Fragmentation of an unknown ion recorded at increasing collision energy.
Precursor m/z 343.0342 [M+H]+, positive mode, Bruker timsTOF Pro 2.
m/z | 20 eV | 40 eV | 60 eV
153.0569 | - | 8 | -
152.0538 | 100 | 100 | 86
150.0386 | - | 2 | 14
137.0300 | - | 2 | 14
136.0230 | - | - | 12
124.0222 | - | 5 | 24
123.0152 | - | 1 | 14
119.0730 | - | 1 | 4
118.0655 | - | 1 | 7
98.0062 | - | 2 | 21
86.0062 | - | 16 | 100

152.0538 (C8H10NS+) dominates at low energy and 86.0062 (C3H4NS+) at high energy.
Label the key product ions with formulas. 152.0538 C8H10NS+, 150.0386 C8H8NS+, 137.0300 C7H7NS+, 136.0230 C7H6NS+, 124.0222 C6H6NS+, 123.0152 C6H5NS+, 98.0062 C4H4NS+, 86.0062 C3H4NS+. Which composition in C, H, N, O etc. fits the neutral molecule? C14H15ClN2O2S2. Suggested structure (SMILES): O=S(=O)(NC1(c2nccs2)CCCC1)c1ccc(Cl)cc1.
